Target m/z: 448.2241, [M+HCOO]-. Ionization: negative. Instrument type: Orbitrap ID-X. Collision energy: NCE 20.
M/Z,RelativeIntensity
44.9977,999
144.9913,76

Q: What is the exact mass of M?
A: 403.2260
Q: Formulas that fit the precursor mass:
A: C25H29N3O2 (-0.2 ppm), C15H27F2N9O2 (+0.8 ppm), C13H32F2N7O3P (-3.3 ppm); 31 CHNOPSFCl formulas within 5 ppm
Q: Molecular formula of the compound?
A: C25H29N3O2
Q: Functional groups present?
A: amide, alcohol, benzene ring, piperidine, pyrazole
Q: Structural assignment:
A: Cc1ccc(-c2nn(Cc3ccccc3)cc2C(=O)N2CCCC(C)(CO)C2)cc1
